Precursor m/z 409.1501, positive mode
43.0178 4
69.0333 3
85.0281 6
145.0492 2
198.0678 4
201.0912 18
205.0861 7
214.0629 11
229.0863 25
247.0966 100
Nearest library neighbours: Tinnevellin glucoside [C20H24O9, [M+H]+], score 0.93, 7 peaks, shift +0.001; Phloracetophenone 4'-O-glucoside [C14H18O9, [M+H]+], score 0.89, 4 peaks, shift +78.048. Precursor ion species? [M+H]+. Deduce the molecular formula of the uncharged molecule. C20H24O9. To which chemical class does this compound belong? Organic oxygen compounds / Organooxygen compounds. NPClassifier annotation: Polyketides / Naphthalenes / Naphthalenes and derivatives. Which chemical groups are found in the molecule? ketone, phenol, alcohol, methoxy, glycoside, benzene ring. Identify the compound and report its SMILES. COc1cc(OC2OC(CO)C(O)C(O)C2O)c2c(O)c(C(C)=O)c(C)cc2c1. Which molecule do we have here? Torachrysone 8-O-Glucoside. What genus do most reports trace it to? Rheum. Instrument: Orbitrap ID-X. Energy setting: merged NCE 15/20/60.
